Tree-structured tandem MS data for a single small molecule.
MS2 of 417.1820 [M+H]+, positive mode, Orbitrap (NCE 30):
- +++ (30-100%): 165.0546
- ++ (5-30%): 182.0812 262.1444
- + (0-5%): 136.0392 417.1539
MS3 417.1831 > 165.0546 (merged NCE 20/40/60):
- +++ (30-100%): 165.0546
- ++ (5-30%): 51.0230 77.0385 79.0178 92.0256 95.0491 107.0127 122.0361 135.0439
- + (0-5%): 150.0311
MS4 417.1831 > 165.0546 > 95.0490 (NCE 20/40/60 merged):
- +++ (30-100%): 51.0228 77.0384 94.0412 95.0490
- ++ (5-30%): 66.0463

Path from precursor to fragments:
C22H26FN2O5+ -(C13H17FN2O2)-> C9H9O3+ -(C3H2O2)-> C6H7O+
FORMULA: C22H25FN2O5
SMILES: COc1ccc(C(=O)NC2CCCC(OC(=O)Nc3ccc(F)cc3)C2)c(OC)c1
